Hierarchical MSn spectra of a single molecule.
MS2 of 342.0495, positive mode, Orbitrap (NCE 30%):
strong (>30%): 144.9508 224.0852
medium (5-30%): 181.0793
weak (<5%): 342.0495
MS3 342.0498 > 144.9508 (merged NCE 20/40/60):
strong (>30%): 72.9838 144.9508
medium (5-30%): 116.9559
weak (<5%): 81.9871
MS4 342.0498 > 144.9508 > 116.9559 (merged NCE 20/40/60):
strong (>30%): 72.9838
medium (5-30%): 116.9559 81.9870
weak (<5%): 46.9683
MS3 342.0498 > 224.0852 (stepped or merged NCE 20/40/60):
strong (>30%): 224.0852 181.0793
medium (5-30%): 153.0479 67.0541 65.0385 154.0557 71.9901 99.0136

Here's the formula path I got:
C14H17ClN3OS2+ -(C9H15N3S)-> C5H2ClOS+ -(CO)-> C4H2ClS+
C14H17ClN3OS2+ -(C4H3ClS)-> C10H14N3OS+
{"adduct": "[M+H]+", "formula": "C14H16ClN3OS2", "smiles": "CCc1nnc(C2CCN(C(=O)c3ccc(Cl)s3)CC2)s1"}
